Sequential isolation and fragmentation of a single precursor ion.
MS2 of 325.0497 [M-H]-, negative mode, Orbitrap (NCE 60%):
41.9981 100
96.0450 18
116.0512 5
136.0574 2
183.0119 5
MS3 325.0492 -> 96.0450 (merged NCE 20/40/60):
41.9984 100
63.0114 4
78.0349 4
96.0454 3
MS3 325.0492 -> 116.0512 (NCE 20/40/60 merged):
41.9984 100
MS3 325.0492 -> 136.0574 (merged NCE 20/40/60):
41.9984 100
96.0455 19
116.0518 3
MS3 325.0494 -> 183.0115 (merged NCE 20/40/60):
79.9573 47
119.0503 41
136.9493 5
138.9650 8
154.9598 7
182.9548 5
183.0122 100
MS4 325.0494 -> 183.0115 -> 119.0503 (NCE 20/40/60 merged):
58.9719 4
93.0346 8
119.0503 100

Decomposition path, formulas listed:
C11H15F2N2O3S2- -(C6H9F2NO2S2)-> C5H6NO-
C11H15F2N2O3S2- -(C6H8FNO2S2)-> C5H7FNO-
C11H15F2N2O3S2- -(C6H7NO2S2)-> C5H8F2NO-
Formula: C11H16F2N2O3S2
Smiles: CC(C(=O)NS(=O)(=O)CCc1scnc1C)C(C)(F)F
